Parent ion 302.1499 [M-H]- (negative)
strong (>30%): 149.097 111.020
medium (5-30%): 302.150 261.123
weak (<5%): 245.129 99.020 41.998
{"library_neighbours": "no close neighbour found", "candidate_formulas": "C9H18FN9O2 (+1.4 ppm), C16H24ClF2N (+2.1 ppm), C16H21N3O3 (-3.7 ppm), C14H20F3N3O (+4.4 ppm); 11 CHNOPSFCl formulas within 5 ppm", "formula": "C16H21N3O3", "rdbe": "8", "name": "2-(4-tert-butylphenoxy)-N-(4-methyl-1,2,5-oxadiazol-3-yl)propanamide", "smiles": "Cc1nonc1NC(=O)C(C)Oc1ccc(C(C)(C)C)cc1", "instrument": "Orbitrap ID-X", "collision_energy": "20% (normalized)"}
